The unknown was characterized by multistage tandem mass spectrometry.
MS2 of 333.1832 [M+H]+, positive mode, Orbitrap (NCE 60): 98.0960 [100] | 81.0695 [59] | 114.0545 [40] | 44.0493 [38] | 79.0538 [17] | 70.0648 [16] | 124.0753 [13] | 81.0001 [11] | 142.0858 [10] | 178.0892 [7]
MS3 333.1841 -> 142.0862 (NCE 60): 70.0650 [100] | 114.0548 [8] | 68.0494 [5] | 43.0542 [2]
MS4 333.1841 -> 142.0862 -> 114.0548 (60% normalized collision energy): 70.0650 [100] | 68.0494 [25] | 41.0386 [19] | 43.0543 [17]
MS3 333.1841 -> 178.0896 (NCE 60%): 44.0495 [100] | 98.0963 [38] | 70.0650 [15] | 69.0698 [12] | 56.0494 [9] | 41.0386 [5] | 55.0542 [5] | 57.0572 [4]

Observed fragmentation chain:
C15H29N2O4S+ -(C8H17NO2S)-> C7H12NO2+ -(C2H4)-> C5H8NO2+
C15H29N2O4S+ -(C8H13NO2)-> C7H16NO2S+
{"formula": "C15H28N2O4S", "smiles": "CS(=O)(=O)C1CCCN(C(=O)NCCC2CCOCC2)CC1"}
